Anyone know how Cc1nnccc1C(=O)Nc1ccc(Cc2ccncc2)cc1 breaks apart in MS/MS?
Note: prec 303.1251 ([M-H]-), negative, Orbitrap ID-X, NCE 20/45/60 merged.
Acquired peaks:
(303.125, 1000) = C18H15N4O-
(93.045, 805) = C5H5N2-
(209.072, 143) = C13H9N2O-
(65.039, 49)
